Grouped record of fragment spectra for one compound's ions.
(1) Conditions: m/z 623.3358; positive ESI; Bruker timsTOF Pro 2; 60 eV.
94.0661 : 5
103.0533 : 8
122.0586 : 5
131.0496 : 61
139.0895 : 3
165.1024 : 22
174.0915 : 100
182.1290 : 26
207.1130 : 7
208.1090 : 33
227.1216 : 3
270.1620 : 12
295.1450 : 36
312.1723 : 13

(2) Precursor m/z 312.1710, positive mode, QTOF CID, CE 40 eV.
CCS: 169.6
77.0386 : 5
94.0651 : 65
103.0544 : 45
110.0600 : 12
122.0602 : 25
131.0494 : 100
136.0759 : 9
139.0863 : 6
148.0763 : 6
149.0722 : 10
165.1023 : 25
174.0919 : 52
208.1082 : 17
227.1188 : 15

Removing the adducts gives 311.1643 from 623.3358 as [2M+H]+, 311.1637 from 312.1710 as [M+H]+.
{"formula": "C18H21N3O2", "fragments": "from the [M+H]+ precursor, 174.0919 C11H12NO+, 165.1023 C9H13N2O+, 131.0494 C9H7O+, 103.0544 C8H7+, 94.0651 C6H8N+", "smiles": "Cn1ccc(CN2CCNC(=O)CC2c2ccccc2)cc1=O", "name": "1-[(1-methyl-2-oxo-1,2-dihydropyridin-4-yl)methyl]-7-phenyl-1,4-diazepan-5-one"}
